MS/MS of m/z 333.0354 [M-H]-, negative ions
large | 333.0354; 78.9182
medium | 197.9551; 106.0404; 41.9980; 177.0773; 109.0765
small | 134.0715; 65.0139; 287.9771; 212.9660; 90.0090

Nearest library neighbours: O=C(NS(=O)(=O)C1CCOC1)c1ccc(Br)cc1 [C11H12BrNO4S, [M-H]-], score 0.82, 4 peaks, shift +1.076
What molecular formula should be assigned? C14H15BrN4O
Annotate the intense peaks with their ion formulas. 197.9551 C7H5BrNO-; 177.0773 C8H9N4O-; 106.0404 C5H4N3-; 78.9182 Br-; 41.9980 CNO-
Proposed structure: CCn1ncc(C=NNC(=O)c2cccc(Br)c2)c1C
Common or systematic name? 3-bromo-N'-[(1-ethyl-5-methyl-1H-pyrazol-4-yl)methylene]benzohydrazide
Instrument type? Orbitrap ID-X
CE: NCE 20/30/60 merged
